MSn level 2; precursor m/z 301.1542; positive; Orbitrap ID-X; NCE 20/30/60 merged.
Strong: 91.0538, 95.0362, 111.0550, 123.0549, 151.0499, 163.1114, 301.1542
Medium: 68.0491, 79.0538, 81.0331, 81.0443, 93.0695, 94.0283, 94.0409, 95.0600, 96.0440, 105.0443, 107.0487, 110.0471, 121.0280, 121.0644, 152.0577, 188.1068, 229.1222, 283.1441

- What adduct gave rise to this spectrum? [M+H]+
- Precursor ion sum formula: C17H21N2O3+
- Which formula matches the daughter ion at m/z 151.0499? C7H7N2O2+
- What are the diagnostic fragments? 91.0538 = benzyl/tropylium
- Based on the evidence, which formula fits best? C17H20N2O3
- SMILES: CCCCc1ccc(OCC(=O)NN=Cc2ccco2)cc1
- Name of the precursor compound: 2-(4-butylphenoxy)-N'-(2-furylmethylene)acetohydrazide
